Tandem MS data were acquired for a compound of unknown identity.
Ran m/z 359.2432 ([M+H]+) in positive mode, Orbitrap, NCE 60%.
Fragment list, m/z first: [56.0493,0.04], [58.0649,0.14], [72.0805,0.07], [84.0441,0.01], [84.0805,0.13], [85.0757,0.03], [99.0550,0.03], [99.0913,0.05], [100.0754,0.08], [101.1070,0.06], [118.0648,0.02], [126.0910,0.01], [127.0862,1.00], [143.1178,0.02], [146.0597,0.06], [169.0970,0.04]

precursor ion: C20H31N4O2+
formula: C20H30N4O2
rdbe: 8
groups: amide; tertiary amine; urea; benzene ring; pyrrolidine
smiles: CC(=O)N1CCCN(C(=O)NCC(c2ccccc2)N2CCCC2)CC1
